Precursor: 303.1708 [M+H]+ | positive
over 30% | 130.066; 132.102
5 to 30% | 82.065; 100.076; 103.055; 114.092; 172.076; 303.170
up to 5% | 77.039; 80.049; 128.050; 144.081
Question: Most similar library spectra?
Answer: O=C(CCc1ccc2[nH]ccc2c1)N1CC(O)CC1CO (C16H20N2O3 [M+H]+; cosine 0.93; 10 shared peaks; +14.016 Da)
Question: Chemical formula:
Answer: C17H22N2O3
Question: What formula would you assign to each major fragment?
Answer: 172.076 C11H10NO+, 132.102 C6H14NO2+, 130.066 C9H8N+, 114.092 C6H12NO+, 100.076 C5H10NO+, 82.065 C5H8N+, 77.039 C6H5+
Question: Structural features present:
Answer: amide, alcohol, methoxy, benzene ring, indole, pyrrolidine
Question: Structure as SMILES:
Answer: C1(CO)CC(OC)CN1C(=O)CCc1ccc2[nH]ccc2c1
Question: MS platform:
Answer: Bruker timsTOF Pro 2
Question: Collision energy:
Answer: stepped 20/40/60 eV
Question: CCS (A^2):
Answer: 165.9
